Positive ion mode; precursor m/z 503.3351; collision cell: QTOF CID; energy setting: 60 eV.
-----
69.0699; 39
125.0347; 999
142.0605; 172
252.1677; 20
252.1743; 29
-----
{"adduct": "[2M+H]+", "formula": "C13H21N3O2", "fragments": "142.0605 C5H8N3O2+, 125.0347 C5H5N2O2+, 69.0699 C5H9+", "groups": "amide; imidazole", "smiles": "Cn1cc(C(=O)NC2CCC(C)(C)CC2)[nH]c1=O", "name": "N-(4,4-dimethylcyclohexyl)-1-methyl-2-oxo-2,3-dihydro-1H-imidazole-4-carboxamide"}
